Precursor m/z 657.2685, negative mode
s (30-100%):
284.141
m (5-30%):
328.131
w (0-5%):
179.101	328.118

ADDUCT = [2M-H]-
NEUTRAL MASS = 329.1376
FORMULA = C17H19N3O4
FRAGMENTS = 328.131 C17H18N3O4-, 284.141 C16H18N3O2-
SMILES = CCc1cc(C(=O)N2CCOc3ccccc3C2C(=O)O)n(C)n1
NAME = 4-(3-ethyl-1-methyl-1H-pyrazole-5-carbonyl)-2,3,4,5-tetrahydro-1,4-benzoxazepine-5-carboxylic acid
INSTRUMENT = Bruker timsTOF Pro 2
COLLISION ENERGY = 20 eV
CCS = 256.4
